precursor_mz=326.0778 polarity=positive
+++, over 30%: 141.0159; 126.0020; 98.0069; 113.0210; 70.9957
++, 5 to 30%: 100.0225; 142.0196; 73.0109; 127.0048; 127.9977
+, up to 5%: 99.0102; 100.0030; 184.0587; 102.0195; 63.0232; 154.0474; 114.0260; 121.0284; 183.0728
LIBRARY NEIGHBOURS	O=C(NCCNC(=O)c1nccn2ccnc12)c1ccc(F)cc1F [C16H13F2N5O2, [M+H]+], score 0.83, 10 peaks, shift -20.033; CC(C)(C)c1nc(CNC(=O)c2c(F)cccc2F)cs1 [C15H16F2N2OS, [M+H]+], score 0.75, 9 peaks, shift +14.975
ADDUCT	[M+H]+
FORMULA	C14H13F2N3O2S
FRAGMENTS	113.0210 C6H3F2+
SMILES	Cc1ncsc1C(=O)NCCNC(=O)c1ccc(F)cc1F
INSTRUMENT	Bruker timsTOF Pro 2
COLLISION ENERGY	60 eV
CCS	175.2
